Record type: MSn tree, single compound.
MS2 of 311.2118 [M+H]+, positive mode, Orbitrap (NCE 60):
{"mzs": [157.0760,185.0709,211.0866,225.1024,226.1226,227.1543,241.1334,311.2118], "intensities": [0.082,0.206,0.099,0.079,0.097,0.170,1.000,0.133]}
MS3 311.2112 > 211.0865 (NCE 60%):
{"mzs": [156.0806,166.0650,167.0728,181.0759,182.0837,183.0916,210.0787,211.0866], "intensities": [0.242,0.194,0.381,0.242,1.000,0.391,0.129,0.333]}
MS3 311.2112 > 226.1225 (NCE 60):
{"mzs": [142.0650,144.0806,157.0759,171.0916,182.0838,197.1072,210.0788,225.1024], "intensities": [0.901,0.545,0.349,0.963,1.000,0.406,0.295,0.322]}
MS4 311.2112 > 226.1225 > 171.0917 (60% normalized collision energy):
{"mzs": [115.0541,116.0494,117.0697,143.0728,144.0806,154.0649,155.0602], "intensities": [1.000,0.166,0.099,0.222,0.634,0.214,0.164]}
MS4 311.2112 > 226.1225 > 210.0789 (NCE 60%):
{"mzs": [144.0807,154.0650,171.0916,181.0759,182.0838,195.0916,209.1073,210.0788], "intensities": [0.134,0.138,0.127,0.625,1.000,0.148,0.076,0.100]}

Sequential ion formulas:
C20H27N2O+ -(C7H16)-> C13H11N2O+
C20H27N2O+ -(C5H11N)-> C15H16NO+
Q: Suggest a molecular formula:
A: C20H26N2O
Q: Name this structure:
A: 3,3-dimethyl-9-(pentylamino)-3,4-dihydro-1(2H)-acridinone
Q: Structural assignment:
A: CCCCCNc1c2c(nc3ccccc13)CC(C)(C)CC2=O
